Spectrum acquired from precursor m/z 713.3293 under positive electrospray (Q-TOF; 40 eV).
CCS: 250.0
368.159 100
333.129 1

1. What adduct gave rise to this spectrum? [2M+Na]+
2. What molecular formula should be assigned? C18H23N3O4
